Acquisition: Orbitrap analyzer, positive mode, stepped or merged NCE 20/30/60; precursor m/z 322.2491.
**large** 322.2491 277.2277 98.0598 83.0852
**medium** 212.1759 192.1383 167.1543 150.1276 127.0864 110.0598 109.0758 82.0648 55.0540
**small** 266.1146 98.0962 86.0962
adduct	[M+H]+
neutral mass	321.2416
formula	C18H31N3O2
groups	amide; tertiary amine; piperidine
name	1'-(cyclohexylcarbonyl)-1,4'-bipiperidine-4'-carboxamide
smiles	NC(=O)C1(N2CCCCC2)CCN(C(=O)C2CCCCC2)CC1
